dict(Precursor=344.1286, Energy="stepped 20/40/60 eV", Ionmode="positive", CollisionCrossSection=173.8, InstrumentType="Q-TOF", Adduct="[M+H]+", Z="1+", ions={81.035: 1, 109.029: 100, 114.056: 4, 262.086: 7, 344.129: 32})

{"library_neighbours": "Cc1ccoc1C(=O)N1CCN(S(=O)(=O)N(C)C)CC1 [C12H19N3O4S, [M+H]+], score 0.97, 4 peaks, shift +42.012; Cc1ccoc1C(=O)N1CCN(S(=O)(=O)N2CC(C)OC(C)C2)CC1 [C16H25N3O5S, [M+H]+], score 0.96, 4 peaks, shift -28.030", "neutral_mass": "343.1202", "formula": "C14H21N3O5S", "precursor_ion": "C14H22N3O5S+", "fragments": "262.086 C9H16N3O4S+; 109.029 C6H5O2+", "smiles": "Cc1ccoc1C(=O)N1CCN(S(=O)(=O)N2CCOCC2)CC1", "name": "4-{[4-(3-methylfuran-2-carbonyl)piperazin-1-yl]sulfonyl}morpholine"}
